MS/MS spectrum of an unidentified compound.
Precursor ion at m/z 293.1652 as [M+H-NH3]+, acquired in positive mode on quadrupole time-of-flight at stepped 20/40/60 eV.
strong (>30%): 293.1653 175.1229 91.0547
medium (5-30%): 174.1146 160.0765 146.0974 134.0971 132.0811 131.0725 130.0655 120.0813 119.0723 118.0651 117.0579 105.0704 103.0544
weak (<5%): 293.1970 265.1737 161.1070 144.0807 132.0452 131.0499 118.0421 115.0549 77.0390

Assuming [M+H-NH3]+, what neutral mass results? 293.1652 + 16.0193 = 309.1845 Da.
16 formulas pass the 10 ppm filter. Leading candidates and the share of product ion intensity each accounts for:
C19H23N3O +1.2 ppm, 100%
C9H21F2N9O +2.5 ppm, 79%
C16H24FN3O2 -2.5 ppm, 100%
C12H20FN9 +6.2 ppm, 95%
C16H27N3OS -9.7 ppm, 100%
Coverage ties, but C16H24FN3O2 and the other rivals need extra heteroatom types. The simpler C19H23N3O is right (+1.2 ppm; RDBE 10).
Observed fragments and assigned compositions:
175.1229 C11H15N2+, loss of C8H6O
120.0813 C8H10N+, loss of C11H11NO
118.0651 C8H8N+, loss of C11H13NO
105.0704 C8H9+, loss of C11H12N2O
91.0547 C7H7+, loss of C12H14N2O; benzyl/tropylium
We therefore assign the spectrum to Cc1ccccc1N1CCN(C(=O)C(N)c2ccccc2)CC1, a compound of formula C19H23N3O.
